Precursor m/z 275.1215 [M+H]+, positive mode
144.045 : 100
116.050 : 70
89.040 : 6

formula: C15H18N2OS
fragments: 144.045 C9H6NO+, 116.050 C8H6N+
groups: amide; thioether; benzene ring; indole
smiles: CC1SCCN(C(=O)c2ccc3[nH]ccc3c2)C1C
name: 5-(2,3-dimethylthiomorpholine-4-carbonyl)-1H-indole
instrument: Bruker timsTOF Pro 2
collision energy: 40 eV
ccs: 163.1
